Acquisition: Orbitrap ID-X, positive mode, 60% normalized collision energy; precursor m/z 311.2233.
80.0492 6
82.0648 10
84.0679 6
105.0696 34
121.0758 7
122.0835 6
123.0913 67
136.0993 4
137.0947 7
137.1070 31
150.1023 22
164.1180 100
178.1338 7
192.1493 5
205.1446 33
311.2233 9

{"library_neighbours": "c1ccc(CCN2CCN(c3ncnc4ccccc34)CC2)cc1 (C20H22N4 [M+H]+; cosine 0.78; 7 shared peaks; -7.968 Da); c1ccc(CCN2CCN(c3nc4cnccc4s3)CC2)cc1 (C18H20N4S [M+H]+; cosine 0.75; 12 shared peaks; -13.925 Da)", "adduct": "[M+H]+", "candidate_formulas": "C19H26N4 (+0.9 ppm), C15H31FO5 (+1.5 ppm), C9H24F2N10 (+2.2 ppm); 5 CHNOPSFCl formulas within 5 ppm", "formula": "C19H26N4", "fragments": "205.1446 C11H17N4+; 178.1338 C10H16N3+; 164.1180 C9H14N3+; 150.1023 C8H12N3+; 123.0913 C7H11N2+; 121.0758 C7H9N2+; 105.0696 C8H9+; 82.0648 C5H8N+", "name": "2,4,5-trimethyl-6-[4-(2-phenylethyl)piperazin-1-yl]pyrimidine", "smiles": "c1(N2CCN(CCc3ccccc3)CC2)nc(C)nc(C)c1C"}
